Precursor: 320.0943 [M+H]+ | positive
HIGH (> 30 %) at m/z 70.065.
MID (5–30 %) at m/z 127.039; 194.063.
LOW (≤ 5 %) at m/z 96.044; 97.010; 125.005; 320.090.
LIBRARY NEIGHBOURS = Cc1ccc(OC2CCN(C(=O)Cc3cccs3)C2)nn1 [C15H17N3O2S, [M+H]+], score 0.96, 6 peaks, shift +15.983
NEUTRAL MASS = 319.0878
FORMULA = C16H17NO4S
PRECURSOR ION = C16H18NO4S+
SMILES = c1ccc(CC(=O)N2CCC(Oc3cc(C)oc(=O)c3)C2)s1
INSTRUMENT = Orbitrap ID-X
COLLISION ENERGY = NCE 30
